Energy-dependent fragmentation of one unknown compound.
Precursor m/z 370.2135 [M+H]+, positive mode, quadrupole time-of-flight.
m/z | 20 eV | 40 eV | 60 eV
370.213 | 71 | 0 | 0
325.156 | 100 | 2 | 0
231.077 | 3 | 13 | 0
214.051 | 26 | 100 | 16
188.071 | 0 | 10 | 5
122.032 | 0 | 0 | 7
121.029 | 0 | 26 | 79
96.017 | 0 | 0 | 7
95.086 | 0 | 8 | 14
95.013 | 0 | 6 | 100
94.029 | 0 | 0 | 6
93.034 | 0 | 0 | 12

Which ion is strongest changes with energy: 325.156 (C19H21N2O3+) at the low end, 95.013 (C5H3O2+) at the high end.
1. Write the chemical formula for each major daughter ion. 325.156 C19H21N2O3+, 231.077 C12H11N2O3+, 214.051 C12H8NO3+, 95.086 C7H11+, 95.013 C5H3O2+
2. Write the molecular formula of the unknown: C21H27N3O3
3. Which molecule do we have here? N-[4-({[1-(dimethylamino)cyclohexyl]methyl}carbamoyl)phenyl]furan-2-carboxamide
4. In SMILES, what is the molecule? CN(C)C1(CNC(=O)c2ccc(NC(=O)c3ccco3)cc2)CCCCC1
